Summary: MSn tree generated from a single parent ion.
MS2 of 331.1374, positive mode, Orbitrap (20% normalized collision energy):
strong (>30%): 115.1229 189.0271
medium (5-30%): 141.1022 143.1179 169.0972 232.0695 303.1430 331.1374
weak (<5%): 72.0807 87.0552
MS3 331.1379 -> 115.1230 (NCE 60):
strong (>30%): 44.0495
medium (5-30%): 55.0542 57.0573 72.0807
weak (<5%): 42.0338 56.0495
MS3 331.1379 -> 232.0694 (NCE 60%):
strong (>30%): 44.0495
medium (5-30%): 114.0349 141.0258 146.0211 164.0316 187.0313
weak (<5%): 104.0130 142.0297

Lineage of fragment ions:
C14H18F3N4O2+ -(C8H3F3N2O2)-> C6H15N2+
C14H18F3N4O2+ -(C5H9NO)-> C9H9F3N3O+
How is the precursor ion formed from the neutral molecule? [M+H]+
Based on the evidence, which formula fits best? C14H17F3N4O2
Putative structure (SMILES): CC(C)C1C(=O)NCCN1C(=O)Nc1ccc(C(F)(F)F)nc1
